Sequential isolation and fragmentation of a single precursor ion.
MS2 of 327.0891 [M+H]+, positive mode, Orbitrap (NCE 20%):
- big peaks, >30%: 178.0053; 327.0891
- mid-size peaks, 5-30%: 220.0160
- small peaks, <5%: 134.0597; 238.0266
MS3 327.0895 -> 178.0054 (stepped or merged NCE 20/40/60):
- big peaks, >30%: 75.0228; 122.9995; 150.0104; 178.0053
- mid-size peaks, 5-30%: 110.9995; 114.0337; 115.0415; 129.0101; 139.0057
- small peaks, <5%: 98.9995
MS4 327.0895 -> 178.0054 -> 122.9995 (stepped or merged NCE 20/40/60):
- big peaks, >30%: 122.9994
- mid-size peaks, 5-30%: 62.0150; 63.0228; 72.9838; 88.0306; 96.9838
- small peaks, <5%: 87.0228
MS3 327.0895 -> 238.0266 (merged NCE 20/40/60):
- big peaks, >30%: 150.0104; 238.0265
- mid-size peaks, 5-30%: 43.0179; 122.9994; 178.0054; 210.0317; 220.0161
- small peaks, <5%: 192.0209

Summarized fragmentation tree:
C18H16ClN2O2+ -(C9H11NO)-> C9H5ClNO+ -(C2HNO)-> C7H4Cl+
1. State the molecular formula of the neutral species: C18H15ClN2O2
2. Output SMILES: Cc1onc(-c2ccccc2Cl)c1C(=O)N(C)c1ccccc1
